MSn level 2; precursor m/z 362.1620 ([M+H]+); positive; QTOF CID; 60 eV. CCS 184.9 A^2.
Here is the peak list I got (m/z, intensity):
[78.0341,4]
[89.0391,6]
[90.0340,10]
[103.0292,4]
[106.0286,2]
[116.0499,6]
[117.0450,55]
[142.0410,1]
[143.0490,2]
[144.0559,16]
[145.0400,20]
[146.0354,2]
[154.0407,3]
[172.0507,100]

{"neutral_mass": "361.1539", "precursor_ion": "C20H20N5O2+", "fragments": "172.0507 C9H6N3O+; 145.0400 C8H5N2O+; 117.0450 C7H5N2+", "formula": "C20H19N5O2", "rdbe": "14", "groups": "amide; lactam; benzene ring; pyridine; pyrazole", "smiles": "Cc1ccc(N2CCC(NC(=O)c3cccnc3-n3cccn3)C2=O)cc1"}
